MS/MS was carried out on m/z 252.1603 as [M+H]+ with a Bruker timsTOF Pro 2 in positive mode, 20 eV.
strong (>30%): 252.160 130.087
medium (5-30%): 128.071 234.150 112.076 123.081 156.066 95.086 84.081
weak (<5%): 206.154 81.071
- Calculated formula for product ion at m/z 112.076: C6H10NO+
- Do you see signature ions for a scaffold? 84.081 = tetrahydropyridinium (piperidine type)
- Write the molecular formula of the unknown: C14H21NO3
- Substructures: carboxylic acid, amide, piperidine
- Compound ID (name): 1-[2-(cyclohex-1-en-1-yl)acetyl]piperidine-3-carboxylic acid
- Give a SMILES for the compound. O=C(O)C1CCCN(C(=O)CC2=CCCCC2)C1
